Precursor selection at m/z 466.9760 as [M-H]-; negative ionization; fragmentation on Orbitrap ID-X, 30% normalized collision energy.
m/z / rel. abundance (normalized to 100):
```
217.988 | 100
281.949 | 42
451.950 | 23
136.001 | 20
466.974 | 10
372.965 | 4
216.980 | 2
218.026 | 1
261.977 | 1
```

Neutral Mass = 467.9828
Fragments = 451.950 C15H8ClF3N2O5S2-
Formula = C16H12ClF3N2O5S2
Groups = methoxy, aniline nitrogen, sulfonamide, benzene ring, thiophene, trifluoromethyl, aryl chloride
Smiles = c1(OC)cc(OC)cc(Cl)c1NS(=O)(=O)c1cc(-c2cc(C(F)(F)F)on2)cs1
